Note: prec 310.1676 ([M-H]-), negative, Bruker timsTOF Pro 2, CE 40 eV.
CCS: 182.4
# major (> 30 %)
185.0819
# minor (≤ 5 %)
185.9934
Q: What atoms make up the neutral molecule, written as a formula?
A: C17H21N5O
Q: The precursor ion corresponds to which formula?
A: C17H20N5O-
Q: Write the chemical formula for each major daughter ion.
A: 185.0819 C10H9N4-
Q: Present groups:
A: lactam; pyridine; pyrimidine
Q: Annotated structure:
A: Cc1cc(NCC2CCN(C)C(=O)C2)nc(-c2ccccn2)n1
Q: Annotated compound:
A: 1-methyl-4-({[6-methyl-2-(pyridin-2-yl)pyrimidin-4-yl]amino}methyl)piperidin-2-one
